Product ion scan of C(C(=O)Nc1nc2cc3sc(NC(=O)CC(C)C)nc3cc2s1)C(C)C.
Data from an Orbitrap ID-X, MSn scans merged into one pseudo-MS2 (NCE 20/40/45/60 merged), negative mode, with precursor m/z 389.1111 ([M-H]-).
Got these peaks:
389.1086 -> 22 [C18H21N4O2S2-], 305.0518 -> 25, 246.9739 -> 4 [C9H3N4OS2-], 220.9948 -> 100 [C8H5N4S2-], 219.9870 -> 3, 193.9842 -> 53, 166.9736 -> 3, 161.0046 -> 7, 159.9968 -> 4, 57.9754 -> 16
